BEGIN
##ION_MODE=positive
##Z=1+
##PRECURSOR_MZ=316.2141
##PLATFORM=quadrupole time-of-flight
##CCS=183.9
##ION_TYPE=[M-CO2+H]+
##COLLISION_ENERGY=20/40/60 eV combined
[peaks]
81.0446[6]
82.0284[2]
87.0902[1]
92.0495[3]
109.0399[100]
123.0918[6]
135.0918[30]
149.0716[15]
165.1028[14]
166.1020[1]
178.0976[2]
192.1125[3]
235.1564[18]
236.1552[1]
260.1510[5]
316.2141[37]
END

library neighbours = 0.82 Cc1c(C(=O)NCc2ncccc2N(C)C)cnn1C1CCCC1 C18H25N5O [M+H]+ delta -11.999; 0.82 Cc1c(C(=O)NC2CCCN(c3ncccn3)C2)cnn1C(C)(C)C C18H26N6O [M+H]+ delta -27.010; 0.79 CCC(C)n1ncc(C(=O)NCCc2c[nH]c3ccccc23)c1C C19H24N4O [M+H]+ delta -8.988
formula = C18H25N5O3
fragments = 260.1510 C13H18N5O+; 165.1028 C9H13N2O+; 149.0716 C8H9N2O+; 135.0918 C8H11N2+; 123.0918 C7H11N2+; 109.0399 C5H5N2O+; 92.0495 C6H6N+; 81.0446 C4H5N2+
groups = amide; lactam; pyrazole
smiles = Cn1ncc(C2C(C(=O)NCc3oc(CC)nc3C)CC(=O)N2C)c1C
